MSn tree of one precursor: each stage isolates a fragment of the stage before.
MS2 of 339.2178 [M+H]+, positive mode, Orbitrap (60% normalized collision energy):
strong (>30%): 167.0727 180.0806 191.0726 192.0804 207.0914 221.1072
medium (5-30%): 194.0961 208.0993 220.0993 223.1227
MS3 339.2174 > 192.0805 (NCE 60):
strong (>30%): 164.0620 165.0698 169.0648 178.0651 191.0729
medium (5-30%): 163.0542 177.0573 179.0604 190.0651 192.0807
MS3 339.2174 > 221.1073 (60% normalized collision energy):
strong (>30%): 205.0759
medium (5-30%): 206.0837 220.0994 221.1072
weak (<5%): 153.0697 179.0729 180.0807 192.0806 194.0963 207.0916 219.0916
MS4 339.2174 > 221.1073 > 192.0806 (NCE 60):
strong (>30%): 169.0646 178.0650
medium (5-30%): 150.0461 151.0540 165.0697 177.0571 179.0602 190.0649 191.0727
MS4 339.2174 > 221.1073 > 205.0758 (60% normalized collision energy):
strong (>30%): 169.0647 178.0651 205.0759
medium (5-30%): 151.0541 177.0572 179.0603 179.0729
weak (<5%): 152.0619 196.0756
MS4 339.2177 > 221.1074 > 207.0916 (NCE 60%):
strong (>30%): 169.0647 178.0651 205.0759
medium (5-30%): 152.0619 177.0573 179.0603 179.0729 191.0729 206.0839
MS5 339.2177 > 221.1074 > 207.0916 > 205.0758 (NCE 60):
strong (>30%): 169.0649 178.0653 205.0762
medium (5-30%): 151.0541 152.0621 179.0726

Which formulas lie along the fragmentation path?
C20H27N4O+ -(C6H17N3O)-> C14H10N+
C20H27N4O+ -(C5H14N2O)-> C15H13N2+ -(CH3N)-> C14H10N+
C20H27N4O+ -(C5H14N2O)-> C15H13N2+ -(CH4)-> C14H9N2+
C20H27N4O+ -(C5H14N2O)-> C15H13N2+ -(CH2)-> C14H11N2+ -(H2)-> C14H9N2+
1. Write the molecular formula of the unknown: C20H26N4O
2. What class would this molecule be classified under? Organoheterocyclic compounds > Quinolines and derivatives > Indoloquinolines
3. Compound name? Lisuride
4. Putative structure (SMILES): CCN(CC)C(=O)NC1C=C2c3cccc4[nH]cc(c34)CC2N(C)C1
